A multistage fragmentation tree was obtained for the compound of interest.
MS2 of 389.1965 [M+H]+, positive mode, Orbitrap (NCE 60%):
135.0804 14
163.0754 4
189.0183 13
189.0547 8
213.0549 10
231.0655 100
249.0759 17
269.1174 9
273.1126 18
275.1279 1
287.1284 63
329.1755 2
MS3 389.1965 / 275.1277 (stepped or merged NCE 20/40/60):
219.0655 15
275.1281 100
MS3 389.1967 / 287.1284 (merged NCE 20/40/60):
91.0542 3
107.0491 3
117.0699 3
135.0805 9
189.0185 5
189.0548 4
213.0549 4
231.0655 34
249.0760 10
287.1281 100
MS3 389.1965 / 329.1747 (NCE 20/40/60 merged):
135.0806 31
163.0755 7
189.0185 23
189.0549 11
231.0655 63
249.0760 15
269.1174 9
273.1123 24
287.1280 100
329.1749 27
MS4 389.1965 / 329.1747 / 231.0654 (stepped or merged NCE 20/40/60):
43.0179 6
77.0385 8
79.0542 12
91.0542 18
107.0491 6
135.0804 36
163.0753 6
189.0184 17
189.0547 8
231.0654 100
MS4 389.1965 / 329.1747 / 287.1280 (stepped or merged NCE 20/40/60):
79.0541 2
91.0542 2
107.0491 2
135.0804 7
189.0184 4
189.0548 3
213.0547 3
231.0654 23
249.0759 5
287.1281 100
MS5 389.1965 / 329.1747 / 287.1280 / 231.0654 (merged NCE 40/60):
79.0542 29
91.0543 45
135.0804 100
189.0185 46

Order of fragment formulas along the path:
C22H29O6+, minus C6H10O2 gives C16H19O4+
C22H29O6+, minus C5H10O2 gives C17H19O4+
C22H29O6+, minus C2H4O2 gives C20H25O4+, minus C7H14 gives C13H11O4+
C22H29O6+, minus C2H4O2 gives C20H25O4+, minus C3H6 gives C17H19O4+, minus C4H8 gives C13H11O4+
1. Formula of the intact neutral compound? C22H28O6
2. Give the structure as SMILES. CCCC(CC(=O)O)c1c(O)c2c(c3c1OC(C)(C)C=C3)OC(C)C(C)C2=O
3. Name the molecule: Calolongic acid
4. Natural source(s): Calophyllum recedens, Calophyllum pinetorum, Calophyllum membranaceum, among others
